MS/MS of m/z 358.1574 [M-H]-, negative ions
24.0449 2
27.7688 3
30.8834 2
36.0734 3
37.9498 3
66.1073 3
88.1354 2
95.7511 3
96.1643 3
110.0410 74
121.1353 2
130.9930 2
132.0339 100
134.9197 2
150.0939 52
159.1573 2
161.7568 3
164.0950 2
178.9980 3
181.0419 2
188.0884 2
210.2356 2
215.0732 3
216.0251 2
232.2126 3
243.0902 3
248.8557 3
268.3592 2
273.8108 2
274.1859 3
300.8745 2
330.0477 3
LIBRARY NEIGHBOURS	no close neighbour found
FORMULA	C19H22FN3O3
NAME	N-(4-fluorophenyl)-2-{N-methyl-1-[6-(2-methylpropoxy)pyridin-3-yl]formamido}acetamide
SMILES	CC(C)COc1ccc(C(=O)N(C)CC(=O)Nc2ccc(F)cc2)cn1
INSTRUMENT	Bruker timsTOF Pro 2
COLLISION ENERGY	40 eV
CCS	201.6
